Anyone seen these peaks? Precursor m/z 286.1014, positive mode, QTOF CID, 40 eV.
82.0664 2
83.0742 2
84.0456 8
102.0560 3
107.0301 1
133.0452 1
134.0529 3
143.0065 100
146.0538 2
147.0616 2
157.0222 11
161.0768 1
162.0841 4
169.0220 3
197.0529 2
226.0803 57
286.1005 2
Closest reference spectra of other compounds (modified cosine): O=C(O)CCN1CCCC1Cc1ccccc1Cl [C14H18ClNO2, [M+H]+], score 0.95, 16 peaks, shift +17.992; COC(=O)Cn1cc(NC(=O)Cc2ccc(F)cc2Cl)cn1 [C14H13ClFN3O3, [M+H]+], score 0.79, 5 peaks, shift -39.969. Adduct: [M+H]+. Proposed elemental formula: C14H17ClFNO2. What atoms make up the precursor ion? C14H18ClFNO2+. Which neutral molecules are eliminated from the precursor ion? C2H4O2 (acetic acid) to 226.0803. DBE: 6. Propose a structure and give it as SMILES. O=C(O)CCN1CCCC1Cc1c(F)cccc1Cl.
